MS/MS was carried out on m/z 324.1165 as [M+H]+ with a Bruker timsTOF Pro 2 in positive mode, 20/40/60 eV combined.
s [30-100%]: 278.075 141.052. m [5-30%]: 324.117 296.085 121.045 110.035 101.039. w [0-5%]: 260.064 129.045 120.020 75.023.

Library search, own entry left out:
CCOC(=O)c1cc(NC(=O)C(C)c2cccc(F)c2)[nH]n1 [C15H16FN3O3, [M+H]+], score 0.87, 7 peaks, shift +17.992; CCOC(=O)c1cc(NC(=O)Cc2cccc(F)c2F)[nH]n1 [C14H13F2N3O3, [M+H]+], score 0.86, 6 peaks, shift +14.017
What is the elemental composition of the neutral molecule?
C15H15F2N3O3
Which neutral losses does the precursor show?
C2H4 (ethylene) to 296.085; C2H6O (ethanol) to 278.075
Title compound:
ethyl 5-[2-(2,6-difluorophenyl)propanamido]-1H-pyrazole-3-carboxylate
Assigned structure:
CCOC(=O)c1cc(NC(=O)C(C)c2c(F)cccc2F)[nH]n1
